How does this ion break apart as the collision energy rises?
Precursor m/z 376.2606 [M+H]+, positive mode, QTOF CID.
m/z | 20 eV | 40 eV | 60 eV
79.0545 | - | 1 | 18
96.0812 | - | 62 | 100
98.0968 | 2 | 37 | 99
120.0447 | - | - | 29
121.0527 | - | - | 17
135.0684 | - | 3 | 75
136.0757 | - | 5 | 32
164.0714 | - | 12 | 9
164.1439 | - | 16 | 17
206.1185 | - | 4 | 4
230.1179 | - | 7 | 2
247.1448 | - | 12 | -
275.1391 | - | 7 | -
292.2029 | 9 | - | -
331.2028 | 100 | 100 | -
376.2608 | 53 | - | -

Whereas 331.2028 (C19H27N2O3+) is the most intense fragment under gentle conditions, 96.0812 (C6H10N+) prevails under harsh ones.
Fragments: 331.2028 C19H27N2O3+; 247.1448 C14H19N2O2+; 164.1439 C11H18N+; 164.0714 C9H10NO2+; 136.0757 C8H10NO+; 135.0684 C8H9NO+; 121.0527 C7H7NO+; 120.0447 C7H6NO+
Formula: C21H33N3O3
Smiles: COc1ccc(C(=O)N(C)C)cc1NCC1CCN(C(=O)CC(C)C)CC1
Name: 4-methoxy-N,N-dimethyl-3-({[1-(3-methylbutanoyl)piperidin-4-yl]methyl}amino)benzamide
